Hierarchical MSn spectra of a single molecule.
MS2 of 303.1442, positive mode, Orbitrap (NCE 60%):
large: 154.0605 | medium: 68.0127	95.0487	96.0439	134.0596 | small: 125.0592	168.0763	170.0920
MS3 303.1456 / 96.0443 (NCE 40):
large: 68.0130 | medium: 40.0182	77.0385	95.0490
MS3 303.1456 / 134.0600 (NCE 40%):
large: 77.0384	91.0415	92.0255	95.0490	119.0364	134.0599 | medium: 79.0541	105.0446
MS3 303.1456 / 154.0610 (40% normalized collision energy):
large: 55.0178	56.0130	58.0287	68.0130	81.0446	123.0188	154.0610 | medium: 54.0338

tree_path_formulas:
C15H19N4O3+, minus C7H11N3O2 gives C8H8NO+
C15H19N4O3+, minus C9H11NO gives C6H8N3O2+
- Ion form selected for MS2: [M+H]+
- Formula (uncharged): C15H18N4O3
- SMILES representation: CCN(N=Cc1ccc(OC)cc1)c1cc(=O)n(C)c(=O)[nH]1
